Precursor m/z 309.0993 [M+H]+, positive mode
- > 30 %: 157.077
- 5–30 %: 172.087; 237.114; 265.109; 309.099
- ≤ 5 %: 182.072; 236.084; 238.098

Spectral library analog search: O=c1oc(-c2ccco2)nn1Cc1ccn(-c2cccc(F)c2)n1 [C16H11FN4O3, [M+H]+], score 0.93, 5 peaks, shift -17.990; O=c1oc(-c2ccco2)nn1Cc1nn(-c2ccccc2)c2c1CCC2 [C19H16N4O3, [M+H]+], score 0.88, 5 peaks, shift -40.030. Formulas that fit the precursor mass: C11H21ClF3O2P (+0.1 ppm), C9H17F4N2O3P (+2.4 ppm), C15H17ClN2O3 (-2.4 ppm), C16H12N4O3 (+3.5 ppm); 55 CHNOPSFCl formulas within 10 ppm. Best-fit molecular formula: C16H12N4O3. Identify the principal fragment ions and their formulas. 265.109 C15H13N4O+; 157.077 C10H9N2+. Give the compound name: 5-(furan-2-yl)-3-[(1-phenyl-1H-pyrazol-3-yl)methyl]-2,3-dihydro-1,3,4-oxadiazol-2-one. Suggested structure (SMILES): O=c1oc(-c2ccco2)nn1Cc1ccn(-c2ccccc2)n1. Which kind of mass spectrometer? Bruker timsTOF Pro 2. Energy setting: 20 eV.
